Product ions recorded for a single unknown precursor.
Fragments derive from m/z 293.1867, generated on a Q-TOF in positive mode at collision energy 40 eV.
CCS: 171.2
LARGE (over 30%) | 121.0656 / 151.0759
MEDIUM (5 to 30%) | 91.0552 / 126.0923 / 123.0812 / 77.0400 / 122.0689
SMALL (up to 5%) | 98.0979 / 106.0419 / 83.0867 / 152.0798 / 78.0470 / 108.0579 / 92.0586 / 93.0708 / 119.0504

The [M+H]+ assignment implies a neutral mass of 293.1867 - 1.0073 = 292.1794 Da.
14 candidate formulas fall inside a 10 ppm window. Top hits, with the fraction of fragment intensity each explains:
C9H24N8OS +0.2 ppm, 34%
C16H24N2O3 +2.5 ppm, 99%
C11H25ClN6O +5.4 ppm, 29%
C11H22F2N6O -9.9 ppm, 39%
Since C16H24N2O3 explains more fragment intensity than any rival, it was chosen (+2.5 ppm, RDBE 6).
Assign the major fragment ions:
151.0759 C9H11O2+, loss of C7H14N2O
126.0923 C7H12NO+, loss of C9H13NO2
123.0812 C8H11O+, loss of C8H14N2O2
121.0656 C8H9O+, loss of C8H16N2O2
98.0979 C6H12N+, loss of C10H13NO3
91.0552 C7H7+, loss of C9H18N2O3; benzyl/tropylium
77.0400 C6H5+, loss of C10H20N2O3; phenyl
Product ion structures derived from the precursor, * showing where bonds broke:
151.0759 *Cc1cc(OC)ccc1OC
126.0923 *C(=O)N1CCCCCC1
98.0979 *N1CCCCCC1
Everything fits COc1ccc(OC)c(CNC(=O)N2CCCCCC2)c1, a C16H24N2O3 molecule.
